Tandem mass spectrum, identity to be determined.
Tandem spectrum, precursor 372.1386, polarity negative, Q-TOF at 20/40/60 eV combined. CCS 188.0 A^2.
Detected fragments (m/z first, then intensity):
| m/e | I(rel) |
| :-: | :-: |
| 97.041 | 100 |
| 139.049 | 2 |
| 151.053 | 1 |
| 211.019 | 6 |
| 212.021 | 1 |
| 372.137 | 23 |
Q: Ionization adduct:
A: [M-H]-
Q: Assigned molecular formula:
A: C19H23N3O3S
Q: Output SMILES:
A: N(C(=O)CSCC(=O)N1CCCC1c1ccccc1C)c1cc(C)on1
